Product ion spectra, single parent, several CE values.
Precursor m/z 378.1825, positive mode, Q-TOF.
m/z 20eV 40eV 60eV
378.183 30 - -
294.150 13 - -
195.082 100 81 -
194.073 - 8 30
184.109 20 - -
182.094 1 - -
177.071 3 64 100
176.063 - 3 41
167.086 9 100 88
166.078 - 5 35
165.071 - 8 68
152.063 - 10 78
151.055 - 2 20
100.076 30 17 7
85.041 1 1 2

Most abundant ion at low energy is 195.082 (C14H11O+); at high energy it is 177.071 (C14H9+).
Adduct	[M+H]+
Fragments	294.150 C19H20NO2+; 195.082 C14H11O+; 184.109 C8H14N3O2+; 177.071 C14H9+; 176.063 C14H8+; 167.086 C13H11+; 166.078 C13H10+; 165.071 C13H9+
Formula	C22H23N3O3
Smiles	COC1CC(c2nnc(C)o2)N(C(=O)C2CC2c2ccc3ccccc3c2)C1
